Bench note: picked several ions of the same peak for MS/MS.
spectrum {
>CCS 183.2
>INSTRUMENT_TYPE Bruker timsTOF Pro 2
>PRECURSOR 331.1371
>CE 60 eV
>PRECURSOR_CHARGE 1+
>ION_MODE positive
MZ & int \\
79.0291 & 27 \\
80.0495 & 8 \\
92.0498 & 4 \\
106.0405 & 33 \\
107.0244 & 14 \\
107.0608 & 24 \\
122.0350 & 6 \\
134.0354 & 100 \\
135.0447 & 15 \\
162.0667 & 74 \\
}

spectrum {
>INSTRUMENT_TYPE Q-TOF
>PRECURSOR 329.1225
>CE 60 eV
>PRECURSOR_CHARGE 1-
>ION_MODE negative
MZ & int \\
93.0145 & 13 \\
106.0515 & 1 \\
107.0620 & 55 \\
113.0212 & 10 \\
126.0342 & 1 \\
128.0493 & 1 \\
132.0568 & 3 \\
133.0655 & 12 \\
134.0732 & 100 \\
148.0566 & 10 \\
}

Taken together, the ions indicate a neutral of 330.1298 from 331.1371 as [M+H]+, 330.1298 from 329.1225 as [M-H]-.
1. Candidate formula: C17H16F2N4O
2. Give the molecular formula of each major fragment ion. from the [M-H]- precursor, 148.0566 C9H7FN-, 132.0568 C7H6N3-, 113.0212 C6H3F2-, 107.0620 C6H7N2-, 93.0145 C6H2F-
3. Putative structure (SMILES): O=C(Nc1cnc(C2CC2)nc1)N1CCc2c(F)ccc(F)c2C1
